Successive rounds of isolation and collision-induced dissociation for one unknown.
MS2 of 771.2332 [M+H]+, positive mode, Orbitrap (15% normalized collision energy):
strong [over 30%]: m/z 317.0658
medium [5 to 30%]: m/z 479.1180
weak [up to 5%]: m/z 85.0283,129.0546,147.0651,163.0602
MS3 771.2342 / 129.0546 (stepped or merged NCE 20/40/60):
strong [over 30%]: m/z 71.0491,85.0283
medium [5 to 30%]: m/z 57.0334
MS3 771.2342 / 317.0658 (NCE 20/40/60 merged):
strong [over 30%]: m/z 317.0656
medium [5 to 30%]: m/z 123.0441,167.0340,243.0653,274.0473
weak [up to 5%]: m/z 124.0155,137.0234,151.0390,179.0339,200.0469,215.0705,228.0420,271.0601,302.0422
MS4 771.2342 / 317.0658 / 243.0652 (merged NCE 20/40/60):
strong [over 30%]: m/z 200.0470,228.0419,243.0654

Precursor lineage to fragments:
C34H43O20+, minus C28H34O17 gives C6H9O3+
C34H43O20+, minus C18H30O13 gives C16H13O7+, minus C2H2O3 gives C14H11O4+
{"formula": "C34H42O20", "class": "Phenylpropanoids and polyketides > Flavonoids > Flavonoid glycosides", "smiles": "COc1cc(O)c2c(=O)c(OC3OC(COC4OC(C)C(O)C(OC5OC(C)C(O)C(O)C5O)C4O)C(O)C(O)C3O)c(-c3ccc(O)c(O)c3)oc2c1", "name": "Xanthorhamnin", "reported_from": "Rhamnus saxatilis, Rhamnus disperma, Rhamnus cathartica"}
